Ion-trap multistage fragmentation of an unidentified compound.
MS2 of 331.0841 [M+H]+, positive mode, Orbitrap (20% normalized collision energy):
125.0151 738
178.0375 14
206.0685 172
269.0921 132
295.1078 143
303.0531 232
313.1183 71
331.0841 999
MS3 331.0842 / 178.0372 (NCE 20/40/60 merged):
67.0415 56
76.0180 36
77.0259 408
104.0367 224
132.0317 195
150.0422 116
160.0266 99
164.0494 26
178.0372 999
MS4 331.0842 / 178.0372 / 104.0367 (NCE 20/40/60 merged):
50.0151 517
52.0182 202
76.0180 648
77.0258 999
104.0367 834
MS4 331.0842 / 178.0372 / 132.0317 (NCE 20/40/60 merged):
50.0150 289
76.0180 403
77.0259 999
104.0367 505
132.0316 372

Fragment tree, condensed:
C17H16ClN2O3+, minus C9H10Cl gives C8H6N2O3+, minus C2H2O3 gives C6H4N2+
C17H16ClN2O3+, minus C9H10Cl gives C8H6N2O3+, minus CH2O2 gives C7H4N2O+
Formula	C17H15ClN2O3
Smiles	CCOC(=O)c1cn2cccc(OCc3ccc(Cl)cc3)c2n1
